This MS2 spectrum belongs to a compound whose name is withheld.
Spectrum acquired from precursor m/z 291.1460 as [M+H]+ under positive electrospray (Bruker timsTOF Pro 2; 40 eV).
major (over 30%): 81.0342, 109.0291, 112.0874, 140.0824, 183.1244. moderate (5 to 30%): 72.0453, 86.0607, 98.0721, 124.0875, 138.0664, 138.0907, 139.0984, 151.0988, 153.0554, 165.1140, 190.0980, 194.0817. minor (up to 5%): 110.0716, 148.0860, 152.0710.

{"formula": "C14H18N4O3", "smiles": "n1c(CC)n[nH]c1C1CN(C(=O)Cc2ccoc2)CCO1"}
